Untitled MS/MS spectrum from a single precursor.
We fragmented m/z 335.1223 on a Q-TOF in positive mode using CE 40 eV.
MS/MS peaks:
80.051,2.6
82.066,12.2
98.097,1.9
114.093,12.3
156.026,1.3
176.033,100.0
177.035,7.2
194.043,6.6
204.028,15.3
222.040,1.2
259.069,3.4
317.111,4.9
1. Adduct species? [M+H]+
2. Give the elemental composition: C14H17F3N2O4
3. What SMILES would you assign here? COC1CC(CO)N(C(=O)c2ccc(OCC(F)(F)F)cn2)C1
